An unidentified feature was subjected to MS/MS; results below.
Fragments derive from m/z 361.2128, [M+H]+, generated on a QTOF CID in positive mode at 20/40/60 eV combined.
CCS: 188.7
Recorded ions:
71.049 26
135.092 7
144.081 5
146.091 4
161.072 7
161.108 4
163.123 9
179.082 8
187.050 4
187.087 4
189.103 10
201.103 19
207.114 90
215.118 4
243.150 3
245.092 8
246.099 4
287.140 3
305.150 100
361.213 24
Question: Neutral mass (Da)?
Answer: 360.2049
Question: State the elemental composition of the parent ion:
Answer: C20H29N2O4+
Question: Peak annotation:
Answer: 305.150 C16H21N2O4+; 245.092 C13H13N2O3+; 207.114 C11H15N2O2+; 201.103 C12H13N2O+; 189.103 C11H13N2O+; 163.123 C10H15N2+; 144.081 C10H10N+; 71.049 C4H7O+
Question: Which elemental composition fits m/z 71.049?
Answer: C4H7O+
Question: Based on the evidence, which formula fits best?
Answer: C20H28N2O4
Question: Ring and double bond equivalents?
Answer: 8
Question: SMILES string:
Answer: Cc1ccc(NC(=O)OC(C)(C)C)c2c1N(C(=O)C1CCCO1)CCC2
